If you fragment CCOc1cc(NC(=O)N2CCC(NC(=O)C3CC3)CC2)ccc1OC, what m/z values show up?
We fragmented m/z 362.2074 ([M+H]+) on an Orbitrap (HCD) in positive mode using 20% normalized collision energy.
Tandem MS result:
{[127.0865, 100] [C6H11N2O+]; [169.1338, 12] [C9H17N2O+]; [194.0812, 7] [C10H12NO3+]; [195.1130, 43] [C10H15N2O2+]; [275.1198, 2]; [362.2078, 3] [C19H28N3O4+]}
